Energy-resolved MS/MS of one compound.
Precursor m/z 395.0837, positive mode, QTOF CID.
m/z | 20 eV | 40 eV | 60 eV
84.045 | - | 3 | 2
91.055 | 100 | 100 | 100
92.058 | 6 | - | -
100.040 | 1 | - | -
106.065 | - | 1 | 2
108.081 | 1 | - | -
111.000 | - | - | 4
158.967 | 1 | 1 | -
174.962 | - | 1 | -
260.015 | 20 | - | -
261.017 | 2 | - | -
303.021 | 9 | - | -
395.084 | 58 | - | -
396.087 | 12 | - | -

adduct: [M+H]+
fragments: 260.015 C10H11ClNO3S+; 91.055 C7H7+
formula: C18H19ClN2O4S
smiles: C1C(C(=O)NCc2ccccc2)OCCN1S(=O)(=O)c1ccccc1Cl
